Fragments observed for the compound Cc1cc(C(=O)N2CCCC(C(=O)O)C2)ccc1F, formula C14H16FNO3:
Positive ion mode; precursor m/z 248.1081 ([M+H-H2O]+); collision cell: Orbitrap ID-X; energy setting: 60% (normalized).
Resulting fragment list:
m/z  relative abundance
83.0287  0.14
109.0444  1.00
115.0538  0.15
117.0699  0.16
127.0545  0.18
137.0394  0.99
